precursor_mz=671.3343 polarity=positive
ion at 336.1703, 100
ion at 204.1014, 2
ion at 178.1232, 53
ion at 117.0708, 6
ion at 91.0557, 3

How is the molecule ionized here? [2M+H]+
Assigned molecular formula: C20H21N3O2
Fragment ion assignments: 336.1703 C20H22N3O2+, 178.1232 C11H16NO+, 117.0708 C9H9+
Annotation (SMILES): N#Cc1cccc(CNC(=O)N2CCOC(Cc3ccccc3)C2)c1
MS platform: Bruker timsTOF Pro 2
Collision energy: 20/40/60 eV combined
CCS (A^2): 239.8
